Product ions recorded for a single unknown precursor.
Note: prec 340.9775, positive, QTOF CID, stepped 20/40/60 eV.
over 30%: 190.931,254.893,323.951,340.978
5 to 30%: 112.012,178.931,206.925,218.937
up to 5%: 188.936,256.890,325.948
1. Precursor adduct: [M+H]+
2. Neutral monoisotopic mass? 339.9693
3. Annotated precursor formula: C10H12BrF2N2O2S+
4. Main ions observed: 323.951 C10H9BrF2NO2S+; 254.893 C6H2BrF2O2S+; 190.931 C6H2BrF2+
5. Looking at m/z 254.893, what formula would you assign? C6H2BrF2O2S+
6. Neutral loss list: H3N (ammonia) to 323.951
7. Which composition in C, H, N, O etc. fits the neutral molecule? C10H11BrF2N2O2S
8. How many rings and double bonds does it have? 5
9. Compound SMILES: NC1CCN(S(=O)(=O)c2cc(Br)c(F)cc2F)C1
